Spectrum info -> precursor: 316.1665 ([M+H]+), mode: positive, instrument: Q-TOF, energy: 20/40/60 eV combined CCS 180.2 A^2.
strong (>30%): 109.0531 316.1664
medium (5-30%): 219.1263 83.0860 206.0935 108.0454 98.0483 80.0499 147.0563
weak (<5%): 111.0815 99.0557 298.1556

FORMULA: C17H21N3O3
SMILES: Cc1nnc(COc2ccc(NC(=O)C3CCCCC3)cc2)o1
